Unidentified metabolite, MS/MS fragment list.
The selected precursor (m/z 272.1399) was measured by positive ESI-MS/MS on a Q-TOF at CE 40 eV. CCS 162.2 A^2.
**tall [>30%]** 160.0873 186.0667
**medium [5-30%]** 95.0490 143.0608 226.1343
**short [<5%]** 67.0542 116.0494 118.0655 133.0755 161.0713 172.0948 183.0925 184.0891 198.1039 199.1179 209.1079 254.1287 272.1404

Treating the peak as [M+H]+ leaves a neutral of 272.1399 - 1.0073 = 271.1326 Da.
18 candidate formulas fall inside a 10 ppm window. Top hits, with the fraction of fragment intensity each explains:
C15H17N3O2 +2.0 ppm, 97%
C7H21N5O4S +4.4 ppm, 65%
C10H18ClN7 +5.2 ppm, 53%
C8H14FN9O +7.7 ppm, 93%
Discriminating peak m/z 226.1343: C15H17N3O2 explains as C14H16N3+; C8H14FN9O has no candidate.
Selected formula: C15H17N3O2 (error +2.0 ppm, RDBE 9).
Working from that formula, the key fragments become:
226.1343 C14H16N3+, loss of formic acid (or H2O + CO) (CH2O2)
186.0667 C10H8N3O+, loss of C5H10O
160.0873 C9H10N3+, loss of C6H8O2
143.0608 C9H7N2+, loss of C6H11NO2
95.0490 C6H7O+, loss of C9H11N3O
67.0542 C5H7+, loss of C10H11N3O2
Substructures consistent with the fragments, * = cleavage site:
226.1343 *C1CCCC1Nc1ncnc2ccc(C)cc12
160.0873 *Nc1ncnc2ccc(C)cc12
143.0608 *c1ncnc2ccc(C)cc12
95.0490 *C(=O)C1CCCC1*
ID: Cc1ccc2ncnc(NC3CCCC3C(=O)O)c2c1  FORMULA: C15H17N3O2
